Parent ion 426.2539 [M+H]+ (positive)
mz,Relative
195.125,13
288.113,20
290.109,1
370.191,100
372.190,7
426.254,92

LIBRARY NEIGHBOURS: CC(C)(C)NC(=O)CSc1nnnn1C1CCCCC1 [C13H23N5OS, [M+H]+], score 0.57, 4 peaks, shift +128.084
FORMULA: C20H35N5O3S
FRAGMENTS: 370.191 C16H28N5O3S+; 195.125 C9H15N4O+
NEUTRAL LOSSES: C4H8 (butene) to 370.191
SMILES: Cc1cc(C(=O)N2CCN(S(=O)(=O)N(C)C3CCCCC3)CC2)nn1C(C)(C)C
INSTRUMENT: Bruker timsTOF Pro 2
COLLISION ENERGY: 20 eV
CCS: 201.7
